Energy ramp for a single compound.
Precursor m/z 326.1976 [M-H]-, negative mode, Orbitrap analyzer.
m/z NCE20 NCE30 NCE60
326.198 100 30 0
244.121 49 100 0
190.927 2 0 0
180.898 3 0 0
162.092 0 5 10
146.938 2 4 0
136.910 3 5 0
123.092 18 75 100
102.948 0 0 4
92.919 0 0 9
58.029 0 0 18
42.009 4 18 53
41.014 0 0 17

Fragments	244.121 C12H14N5O-, 58.029 C2H4NO-
Formula	C18H25N5O
Smiles	O=C(CCCc1ccccc1)NCc1nnnn1C1CCCCC1
